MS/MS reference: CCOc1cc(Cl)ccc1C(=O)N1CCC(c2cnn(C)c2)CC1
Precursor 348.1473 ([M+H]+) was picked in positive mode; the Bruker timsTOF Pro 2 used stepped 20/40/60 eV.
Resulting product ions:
[91.0548, 10] C7H7+,[99.0001, 17] C5H4Cl+,[119.0498, 4] C8H7O+,[120.0577, 6],[126.9952, 12] C6H4ClO+,[127.0315, 4] C7H8Cl+,[154.9900, 71] C7H4ClO2+,[155.0265, 45] C8H8ClO+,[165.0109, 12] C9H6ClO+,[166.1346, 5] C9H16N3+,[183.0215, 100] C9H8ClO2+,[348.1482, 56] C18H23ClN3O2+
CCS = 186.4
